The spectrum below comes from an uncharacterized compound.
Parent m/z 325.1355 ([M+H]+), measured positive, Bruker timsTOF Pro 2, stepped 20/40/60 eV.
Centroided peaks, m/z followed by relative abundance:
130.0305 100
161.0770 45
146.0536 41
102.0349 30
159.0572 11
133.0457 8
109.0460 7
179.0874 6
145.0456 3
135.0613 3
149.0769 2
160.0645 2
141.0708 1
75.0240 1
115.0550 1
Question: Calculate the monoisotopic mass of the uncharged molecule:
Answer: 324.1274
Question: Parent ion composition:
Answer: C19H18FN2O2+
Question: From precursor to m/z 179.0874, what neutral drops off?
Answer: C8H6N2O
Question: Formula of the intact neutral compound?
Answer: C19H17FN2O2
Question: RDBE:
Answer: 12
Question: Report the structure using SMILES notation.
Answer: C1(c2ccc(F)cc2)OCCC1CNC(=O)c1ccc(C#N)cc1
